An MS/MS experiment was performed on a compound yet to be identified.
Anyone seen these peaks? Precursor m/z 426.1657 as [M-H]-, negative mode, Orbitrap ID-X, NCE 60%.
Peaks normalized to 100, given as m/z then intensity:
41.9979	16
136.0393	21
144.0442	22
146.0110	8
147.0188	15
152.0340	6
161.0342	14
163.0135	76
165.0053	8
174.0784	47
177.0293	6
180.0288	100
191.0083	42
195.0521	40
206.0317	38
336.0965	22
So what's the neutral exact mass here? 427.1743
Which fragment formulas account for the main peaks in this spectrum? 195.0521 C9H9NO4-; 144.0442 C9H6NO-; 41.9979 CNO-
Name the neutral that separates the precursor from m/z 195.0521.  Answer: C13H15N2O2
Class-specific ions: 41.9979 = cyanate
Provide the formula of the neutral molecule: C22H25N3O6
What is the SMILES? COC(=O)c1cc(OC)c(OC)cc1NC(=O)NCCc1c[nH]c2ccc(OC)cc12
